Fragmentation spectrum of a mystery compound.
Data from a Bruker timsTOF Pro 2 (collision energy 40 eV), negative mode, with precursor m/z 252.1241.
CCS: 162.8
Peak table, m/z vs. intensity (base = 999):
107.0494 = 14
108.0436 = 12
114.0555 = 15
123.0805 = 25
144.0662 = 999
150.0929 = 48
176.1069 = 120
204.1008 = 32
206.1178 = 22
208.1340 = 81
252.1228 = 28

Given [M-H]-, one obtains M = 252.1241 + 1.0073 = 253.1314 Da.
10 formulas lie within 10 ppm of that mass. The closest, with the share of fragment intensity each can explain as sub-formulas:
C13H19NO4 -0.1 ppm, 100%
C8H20ClN5O2 +3.3 ppm, 96%
C7H20N5O3P +4.0 ppm, 99%
C10H20FNO5 -4.6 ppm, 96%
Note: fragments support C13H19NO4 best. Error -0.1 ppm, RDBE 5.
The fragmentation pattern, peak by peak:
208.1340 C12H18NO2-, loss of carbon dioxide (CO2)
204.1008 C12H14NO2-, loss of CH4O2
176.1069 C11H14NO-, loss of C2H4O3
150.0929 C9H12NO-, loss of C4H6O3
144.0662 C6H10NO3-, loss of C7H8O
Fragment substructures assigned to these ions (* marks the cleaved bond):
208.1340 *C1(NC(=O)C2CC=CCC2)CCOCC1
144.0662 *NC1(C(=O)O)CCOCC1
Matched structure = 4-(cyclohex-3-ene-1-amido)oxane-4-carboxylic acid, C13H19NO4, O=C(NC1(C(=O)O)CCOCC1)C1CC=CCC1
